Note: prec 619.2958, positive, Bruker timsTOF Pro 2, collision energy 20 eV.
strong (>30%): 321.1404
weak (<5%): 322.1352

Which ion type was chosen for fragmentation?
[2M+Na]+
MolecularFormula:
C14H22N2O5
